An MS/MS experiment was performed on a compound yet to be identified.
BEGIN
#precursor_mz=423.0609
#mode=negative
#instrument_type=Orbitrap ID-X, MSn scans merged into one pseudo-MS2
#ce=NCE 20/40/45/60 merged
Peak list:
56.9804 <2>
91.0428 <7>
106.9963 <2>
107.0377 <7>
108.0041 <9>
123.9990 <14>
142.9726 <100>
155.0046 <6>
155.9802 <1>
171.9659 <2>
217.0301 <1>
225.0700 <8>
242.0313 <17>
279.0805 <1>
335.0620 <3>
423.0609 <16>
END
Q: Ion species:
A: [M-H]-
Q: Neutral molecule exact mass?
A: 424.0682
Q: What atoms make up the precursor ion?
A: C19H20ClN2O3S2-
Q: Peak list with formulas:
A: 225.0700 C10H13N2O2S-; 142.9726 C6H4ClS-; 108.0041 C6H4S-; 91.0428 C6H5N-
Q: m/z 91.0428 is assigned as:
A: C6H5N-
Q: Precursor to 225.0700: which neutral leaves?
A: C9H7ClOS
Q: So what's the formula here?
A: C19H21ClN2O3S2
Q: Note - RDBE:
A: 10
Q: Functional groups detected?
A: amide, sulfonamide, thioether, benzene ring, pyrrolidine, aryl chloride
Q: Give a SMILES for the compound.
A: CC(Sc1ccc(Cl)cc1)C(=O)Nc1ccc(S(=O)(=O)N2CCCC2)cc1
Q: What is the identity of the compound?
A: 2-[(4-chlorophenyl)sulfanyl]-N-[4-(1-pyrrolidinylsulfonyl)phenyl]propanamide
